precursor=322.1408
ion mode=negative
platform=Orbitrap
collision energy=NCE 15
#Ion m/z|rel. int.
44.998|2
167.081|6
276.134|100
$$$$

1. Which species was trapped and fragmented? [M+HCOO]-
2. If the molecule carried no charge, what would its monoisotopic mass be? 277.1426
3. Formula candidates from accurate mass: C14H19N3O3 (-0.2 ppm), C12H21F2N3S (+0.6 ppm), C8H20N7O2P (+3.6 ppm); 6 CHNOPSFCl formulas within 5 ppm
4. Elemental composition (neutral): C14H19N3O3
5. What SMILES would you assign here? NC(=O)C1(NC(=O)c2cc(C3CC3)no2)CCCCC1
